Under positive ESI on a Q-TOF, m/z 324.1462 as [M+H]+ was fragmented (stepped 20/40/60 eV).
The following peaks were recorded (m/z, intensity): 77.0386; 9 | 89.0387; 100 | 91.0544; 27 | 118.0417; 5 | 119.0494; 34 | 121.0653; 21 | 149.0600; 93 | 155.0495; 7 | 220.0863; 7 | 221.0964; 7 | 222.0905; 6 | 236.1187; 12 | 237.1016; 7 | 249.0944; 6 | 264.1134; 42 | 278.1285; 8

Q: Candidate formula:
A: C17H17N5O2
Q: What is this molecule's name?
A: 3-(methoxymethyl)-N-[4-methyl-3-(1H-1,2,3,4-tetrazol-1-yl)phenyl]benzamide
Q: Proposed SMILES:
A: COCc1cccc(C(=O)Nc2ccc(C)c(-n3cnnn3)c2)c1
